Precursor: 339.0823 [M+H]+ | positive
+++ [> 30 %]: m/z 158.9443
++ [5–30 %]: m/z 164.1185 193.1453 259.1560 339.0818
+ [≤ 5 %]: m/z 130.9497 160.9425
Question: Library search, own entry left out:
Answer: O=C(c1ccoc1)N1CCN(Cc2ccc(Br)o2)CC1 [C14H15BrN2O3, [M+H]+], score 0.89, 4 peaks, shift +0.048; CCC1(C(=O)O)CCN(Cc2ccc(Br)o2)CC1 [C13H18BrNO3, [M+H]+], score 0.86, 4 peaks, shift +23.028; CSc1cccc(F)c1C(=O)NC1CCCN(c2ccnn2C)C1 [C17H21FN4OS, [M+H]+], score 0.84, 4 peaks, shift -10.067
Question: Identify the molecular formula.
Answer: C14H19BrN4O
Question: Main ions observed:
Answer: 259.1560 C14H19N4O+, 193.1453 C10H17N4+, 164.1185 C9H14N3+, 158.9443 C5H4BrO+, 130.9497 C4H4Br+
Question: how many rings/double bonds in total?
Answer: 7
Question: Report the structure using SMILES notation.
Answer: CC(C)c1nc2n(n1)CCCC2NCc1ccc(Br)o1
Question: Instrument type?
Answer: Bruker timsTOF Pro 2
Question: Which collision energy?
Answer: 20 eV
Question: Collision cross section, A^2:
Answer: 166.2
